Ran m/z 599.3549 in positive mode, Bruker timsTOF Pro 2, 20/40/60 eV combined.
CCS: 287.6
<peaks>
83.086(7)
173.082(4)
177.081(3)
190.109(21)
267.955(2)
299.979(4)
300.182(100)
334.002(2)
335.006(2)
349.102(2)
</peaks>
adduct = [2M+H]+
formula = C16H21N5O
rdbe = 9
smiles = N#Cc1cnc(NC2CCN(C(=O)C3CCCCC3)C2)cn1
